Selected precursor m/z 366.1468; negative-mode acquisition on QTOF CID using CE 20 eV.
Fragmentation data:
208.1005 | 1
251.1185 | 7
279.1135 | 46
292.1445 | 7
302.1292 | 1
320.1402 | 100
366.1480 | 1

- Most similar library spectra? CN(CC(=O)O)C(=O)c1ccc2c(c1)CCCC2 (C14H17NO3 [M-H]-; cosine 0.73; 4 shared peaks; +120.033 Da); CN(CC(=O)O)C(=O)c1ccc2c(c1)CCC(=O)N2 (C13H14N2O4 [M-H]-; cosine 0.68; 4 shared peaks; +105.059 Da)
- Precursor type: [M+HCOO]-
- From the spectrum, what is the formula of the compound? C19H19N3O2
- Which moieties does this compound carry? amide; alcohol; nitrile; benzene ring; pyridine
- What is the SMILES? Cc1ccc2nc(C3CC3)cc(C(=O)N3CC(O)(CC#N)C3)c2c1
- Common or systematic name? 2-[1-(2-cyclopropyl-6-methylquinoline-4-carbonyl)-3-hydroxyazetidin-3-yl]acetonitrile
